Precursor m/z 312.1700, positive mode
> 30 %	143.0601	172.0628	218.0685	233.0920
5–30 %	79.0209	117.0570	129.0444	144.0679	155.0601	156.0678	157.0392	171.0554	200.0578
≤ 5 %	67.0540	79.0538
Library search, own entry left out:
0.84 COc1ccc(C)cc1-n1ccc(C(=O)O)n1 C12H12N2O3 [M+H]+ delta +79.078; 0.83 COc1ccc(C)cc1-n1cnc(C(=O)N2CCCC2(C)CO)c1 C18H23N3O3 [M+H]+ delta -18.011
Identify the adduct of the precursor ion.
[M+H-H2O]+
What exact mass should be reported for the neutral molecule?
329.1739
Formula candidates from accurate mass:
C14H27F3NO2P (+0.4 ppm), C18H23N3O3 (-2.0 ppm), C9H25FN7O3P (-2.3 ppm), C11H20FN9O2 (+2.7 ppm), C11H28FN5OS2 (+4.1 ppm); 18 CHNOPSFCl formulas within 5 ppm
What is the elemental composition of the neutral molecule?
C18H23N3O3
Detected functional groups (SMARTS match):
amide; alcohol; methoxy; benzene ring; pyrazole
SMILES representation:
COc1ccc(C)cc1-n1ccc(C(=O)N(C)CC(O)C2CC2)n1
Which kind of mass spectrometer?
Orbitrap ID-X
Energy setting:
NCE 60
